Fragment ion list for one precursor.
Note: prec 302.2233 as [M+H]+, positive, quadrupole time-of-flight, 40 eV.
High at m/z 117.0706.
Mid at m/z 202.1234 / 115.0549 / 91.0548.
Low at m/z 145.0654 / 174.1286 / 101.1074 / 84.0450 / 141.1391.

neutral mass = 301.2154
fragments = 202.1234 C13H16NO+, 117.0706 C9H9+, 115.0549 C9H7+
formula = C18H27N3O
rdbe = 7
smiles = CC(CNC(=O)C1(c2ccccc2)CC1)N1CCN(C)CC1
name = N-[2-(4-methylpiperazin-1-yl)propyl]-1-phenylcyclopropane-1-carboxamide
